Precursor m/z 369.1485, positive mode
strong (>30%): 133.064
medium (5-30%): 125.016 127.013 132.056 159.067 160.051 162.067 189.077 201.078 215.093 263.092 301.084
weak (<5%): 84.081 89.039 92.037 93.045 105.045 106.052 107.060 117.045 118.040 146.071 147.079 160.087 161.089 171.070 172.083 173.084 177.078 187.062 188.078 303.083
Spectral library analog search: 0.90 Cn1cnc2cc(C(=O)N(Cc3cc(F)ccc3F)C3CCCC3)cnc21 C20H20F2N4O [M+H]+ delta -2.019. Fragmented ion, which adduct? [M+H]+. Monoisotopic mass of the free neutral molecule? 368.1404. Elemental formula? C20H21ClN4O. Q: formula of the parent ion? C20H22ClN4O+. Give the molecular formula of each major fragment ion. 301.084 C15H14ClN4O+, 215.093 C11H11N4O+, 201.078 C10H9N4O+, 162.067 C8H8N3O+, 160.051 C8H6N3O+, 159.067 C8H7N4+, 132.056 C7H6N3+, 125.016 C7H6Cl+. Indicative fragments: 125.016 = chlorobenzyl. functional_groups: amide; benzene ring; pyridine; imidazole; aryl chloride. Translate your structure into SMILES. Cn1cnc2cc(C(=O)N(Cc3ccccc3Cl)C3CCCC3)cnc21. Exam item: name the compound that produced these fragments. N-[(2-chlorophenyl)methyl]-N-cyclopentyl-3-methyl-3H-imidazo[4,5-b]pyridine-6-carboxamide. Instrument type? Bruker timsTOF Pro 2. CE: 60 eV. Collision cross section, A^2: 190.7.
